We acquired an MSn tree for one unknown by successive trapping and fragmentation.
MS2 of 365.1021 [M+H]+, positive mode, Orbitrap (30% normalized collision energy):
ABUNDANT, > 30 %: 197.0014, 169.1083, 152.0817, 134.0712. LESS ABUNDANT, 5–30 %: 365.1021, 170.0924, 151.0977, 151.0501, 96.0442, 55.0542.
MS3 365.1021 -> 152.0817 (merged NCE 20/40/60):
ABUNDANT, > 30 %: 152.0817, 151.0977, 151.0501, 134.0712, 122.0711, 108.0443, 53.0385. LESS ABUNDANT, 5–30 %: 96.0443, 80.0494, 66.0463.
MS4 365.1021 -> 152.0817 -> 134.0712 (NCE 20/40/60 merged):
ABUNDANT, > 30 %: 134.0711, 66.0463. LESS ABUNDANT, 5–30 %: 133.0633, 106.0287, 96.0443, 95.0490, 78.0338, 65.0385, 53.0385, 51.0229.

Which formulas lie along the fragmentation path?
C14H17N6O4S+ -(C7H7N3O3S)-> C7H10N3O+ -(H2O)-> C7H8N3+
What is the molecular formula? C14H16N6O4S. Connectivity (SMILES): O=c1[nH]c2ccc(S(=O)(=O)NCc3nc(C4CCCO4)n[nH]3)cc2[nH]1.
